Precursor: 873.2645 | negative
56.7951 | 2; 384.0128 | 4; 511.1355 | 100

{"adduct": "[M-H]-", "formula": "C47H44ClFN6O6S", "class": "Phenylpropanoids and polyketides / Phenylpropanoic acids", "smiles": "COc1ccccc1-c1nccc(COc2ccccc2CC(Oc2ncnc3sc(-c4ccc(F)cc4)c(-c4ccc(OCCN5CCN(C)CC5)c(Cl)c4C)c23)C(=O)O)n1", "instrument": "Orbitrap ID-X", "collision_energy": "stepped or merged NCE 15/20/60"}
